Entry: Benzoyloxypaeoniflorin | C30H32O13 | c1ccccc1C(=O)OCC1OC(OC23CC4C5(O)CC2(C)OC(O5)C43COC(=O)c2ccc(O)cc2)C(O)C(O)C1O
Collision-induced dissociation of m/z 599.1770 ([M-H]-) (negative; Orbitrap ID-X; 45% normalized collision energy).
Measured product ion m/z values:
{93.034, 15}
{121.029, 16}
{135.044, 5}
{137.023, 100}
{165.055, 9}
{177.055, 4}
{195.065, 3}
